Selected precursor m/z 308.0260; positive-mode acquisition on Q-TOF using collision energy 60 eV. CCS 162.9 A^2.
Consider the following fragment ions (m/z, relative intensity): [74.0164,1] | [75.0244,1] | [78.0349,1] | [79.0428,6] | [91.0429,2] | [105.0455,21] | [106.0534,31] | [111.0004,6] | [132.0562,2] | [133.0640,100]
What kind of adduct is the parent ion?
[M+H]+
Neutral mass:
307.0182
Formula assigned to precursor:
C13H11ClN3O2S+
Major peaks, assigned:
111.0004 C6H4Cl+
State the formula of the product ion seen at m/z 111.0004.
C6H4Cl+
Loss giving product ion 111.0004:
C7H7N3O2S
Based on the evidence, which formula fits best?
C13H10ClN3O2S
Rings/DBs:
10
Which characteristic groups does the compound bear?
aniline nitrogen; sulfonamide; benzene ring; imidazole; aryl chloride
Exam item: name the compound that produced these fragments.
N-(1H-1,3-benzodiazol-2-yl)-3-chlorobenzene-1-sulfonamide
Elucidated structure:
O=S(=O)(Nc1nc2ccccc2[nH]1)c1cccc(Cl)c1
